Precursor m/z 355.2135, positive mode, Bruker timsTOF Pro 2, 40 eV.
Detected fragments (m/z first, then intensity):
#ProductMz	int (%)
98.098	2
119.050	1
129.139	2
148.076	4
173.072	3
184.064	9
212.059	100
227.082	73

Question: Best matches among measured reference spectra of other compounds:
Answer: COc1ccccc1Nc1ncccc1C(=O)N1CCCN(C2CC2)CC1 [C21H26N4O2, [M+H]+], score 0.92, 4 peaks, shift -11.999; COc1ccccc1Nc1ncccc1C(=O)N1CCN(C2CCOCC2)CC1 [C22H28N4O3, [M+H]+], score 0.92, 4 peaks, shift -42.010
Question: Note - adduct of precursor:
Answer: [M+H]+
Question: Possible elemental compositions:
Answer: C20H26N4O2 (+1.8 ppm), C10H24F2N10O2 (+3.0 ppm), C12H30N6O4S (+3.7 ppm), C17H30N4O2S (-7.7 ppm), C12H27FN6O5 (+10.0 ppm); 41 CHNOPSFCl formulas within 10 ppm
Question: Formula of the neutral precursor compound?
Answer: C20H26N4O2
Question: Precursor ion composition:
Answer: C20H27N4O2+
Question: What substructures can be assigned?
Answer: amide, methoxy, secondary amine, aniline nitrogen, benzene ring, pyridine, piperidine
Question: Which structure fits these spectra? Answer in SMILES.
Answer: CNCC1CCCN(C(=O)c2cccnc2Nc2ccccc2OC)C1
